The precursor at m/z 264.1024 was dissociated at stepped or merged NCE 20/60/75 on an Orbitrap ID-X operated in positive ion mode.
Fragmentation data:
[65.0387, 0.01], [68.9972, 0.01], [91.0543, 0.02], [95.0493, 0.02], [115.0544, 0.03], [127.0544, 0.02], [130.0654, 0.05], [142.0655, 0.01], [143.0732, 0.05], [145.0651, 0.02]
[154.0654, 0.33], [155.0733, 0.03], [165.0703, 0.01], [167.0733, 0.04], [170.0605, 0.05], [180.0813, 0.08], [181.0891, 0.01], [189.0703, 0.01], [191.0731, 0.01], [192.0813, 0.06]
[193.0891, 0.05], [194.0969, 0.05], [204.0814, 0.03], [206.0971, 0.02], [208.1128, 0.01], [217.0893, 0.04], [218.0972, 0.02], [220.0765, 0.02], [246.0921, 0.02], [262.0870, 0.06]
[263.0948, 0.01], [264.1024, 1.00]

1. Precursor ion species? [M+H]+
2. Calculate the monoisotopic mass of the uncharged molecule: 263.0946
3. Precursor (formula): C17H14NO2+
4. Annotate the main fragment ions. 217.0893 C16H11N+; 154.0654 C11H8N+; 130.0654 C9H8N+
5. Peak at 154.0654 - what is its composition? C11H8N+
6. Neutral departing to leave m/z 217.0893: CH3O2
7. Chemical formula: C17H13NO2
8. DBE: 12
9. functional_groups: phenol; benzene ring; pyridine
10. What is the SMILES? Oc1cc(O)cc(C=Cc2ccnc3ccccc23)c1
11. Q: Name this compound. RV01
